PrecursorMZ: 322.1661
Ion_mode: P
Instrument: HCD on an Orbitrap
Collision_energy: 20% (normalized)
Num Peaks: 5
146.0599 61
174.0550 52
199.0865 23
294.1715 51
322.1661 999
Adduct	[M+H]+
Candidate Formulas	C18H19N5O (-0.4 ppm), C18H27NS2 (+1.0 ppm), C15H28FNOS2 (-2.5 ppm), C15H20FN5O2 (-4.0 ppm), C7H22ClF2N9O (-4.9 ppm); 13 CHNOPSFCl formulas within 5 ppm
Formula	C18H19N5O
Precursor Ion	C18H20N5O+
Smiles	CC(C)c1nnc2n1CCN(C(=O)c1ccc3ccccc3n1)C2
Name	2-[3-(PROPAN-2-YL)-5H,6H,7H,8H-[1,2,4]TRIAZOLO[4,3-A]PYRAZINE-7-CARBONYL]QUINOLINE
